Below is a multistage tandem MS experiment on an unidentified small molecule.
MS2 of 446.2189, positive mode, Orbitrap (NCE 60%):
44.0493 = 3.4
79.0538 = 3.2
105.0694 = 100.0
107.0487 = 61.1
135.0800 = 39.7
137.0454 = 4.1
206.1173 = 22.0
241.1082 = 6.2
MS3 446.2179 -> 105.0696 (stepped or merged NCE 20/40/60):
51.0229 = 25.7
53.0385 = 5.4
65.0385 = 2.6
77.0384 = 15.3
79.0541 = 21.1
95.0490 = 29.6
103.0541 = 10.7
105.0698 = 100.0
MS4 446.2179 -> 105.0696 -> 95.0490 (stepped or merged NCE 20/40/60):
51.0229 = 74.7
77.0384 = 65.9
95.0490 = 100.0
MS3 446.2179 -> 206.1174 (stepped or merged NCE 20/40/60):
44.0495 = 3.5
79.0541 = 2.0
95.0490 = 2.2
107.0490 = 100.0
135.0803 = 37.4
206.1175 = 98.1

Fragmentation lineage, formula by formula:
C25H28N5O3+ -(C17H19N5O3)-> C8H9+
C25H28N5O3+ -(C13H12N4O)-> C12H16NO2+
1. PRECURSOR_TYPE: [M+H]+
2. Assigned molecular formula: C25H27N5O3
3. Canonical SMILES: CCOc1ccc(CC(=O)NCCn2ncc3c(=O)n(Cc4ccccc4C)cnc32)cc1
